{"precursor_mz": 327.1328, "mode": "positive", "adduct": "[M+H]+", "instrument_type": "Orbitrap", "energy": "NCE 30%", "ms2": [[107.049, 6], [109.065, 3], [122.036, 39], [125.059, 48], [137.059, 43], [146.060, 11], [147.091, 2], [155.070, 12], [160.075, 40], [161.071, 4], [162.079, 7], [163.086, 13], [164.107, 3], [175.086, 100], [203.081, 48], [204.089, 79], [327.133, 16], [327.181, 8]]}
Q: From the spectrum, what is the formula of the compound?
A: C18H18N2O4
Q: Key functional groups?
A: amide; lactam; methoxy; benzene ring
Q: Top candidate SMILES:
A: c1ccc(OC)c(OCC(=O)Nc2ccc3c(c2)CC(=O)N3C)c1
